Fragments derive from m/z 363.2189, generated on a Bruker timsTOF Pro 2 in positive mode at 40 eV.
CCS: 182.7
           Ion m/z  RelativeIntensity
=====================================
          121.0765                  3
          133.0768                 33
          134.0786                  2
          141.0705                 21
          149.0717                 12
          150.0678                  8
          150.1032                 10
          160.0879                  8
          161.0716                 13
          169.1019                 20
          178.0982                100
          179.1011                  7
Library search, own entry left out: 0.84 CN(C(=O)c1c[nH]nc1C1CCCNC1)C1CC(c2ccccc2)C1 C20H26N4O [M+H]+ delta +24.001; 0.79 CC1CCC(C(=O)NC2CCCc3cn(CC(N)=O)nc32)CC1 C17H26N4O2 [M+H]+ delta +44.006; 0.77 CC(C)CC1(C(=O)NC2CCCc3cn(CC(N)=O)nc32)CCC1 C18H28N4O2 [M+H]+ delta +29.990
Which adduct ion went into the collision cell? [M+H]+
Monoisotopic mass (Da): 362.2107
Formulas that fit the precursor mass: C11H29ClF2N8O (-1.3 ppm), C22H26N4O (+2.7 ppm), C18H31FO6 (+3.2 ppm), C14H30N6O3S (+4.5 ppm); 36 CHNOPSFCl formulas within 10 ppm
State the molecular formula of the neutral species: C22H26N4O
Precursor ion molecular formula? C22H27N4O+
Translate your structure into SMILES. CC(Cc1ccc2ccccc2c1)NC(=O)c1c[nH]nc1C1CCCNC1
